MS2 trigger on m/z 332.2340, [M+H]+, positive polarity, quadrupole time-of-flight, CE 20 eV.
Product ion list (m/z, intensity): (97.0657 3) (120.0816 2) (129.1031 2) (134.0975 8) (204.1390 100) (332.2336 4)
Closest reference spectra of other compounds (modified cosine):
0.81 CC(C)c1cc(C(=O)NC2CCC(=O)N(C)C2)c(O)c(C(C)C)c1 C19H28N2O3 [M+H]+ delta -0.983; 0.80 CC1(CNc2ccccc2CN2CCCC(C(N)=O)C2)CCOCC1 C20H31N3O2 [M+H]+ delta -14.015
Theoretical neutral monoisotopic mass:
331.2260
Composition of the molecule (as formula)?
C19H29N3O2
Which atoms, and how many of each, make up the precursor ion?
C19H30N3O2+
Fragment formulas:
204.1390 C13H18NO+, 134.0975 C9H12N+, 97.0657 C6H9O+
Tentative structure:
CC(Nc1ccccc1CN1CCCC(C(N)=O)C1)C1CCOC1
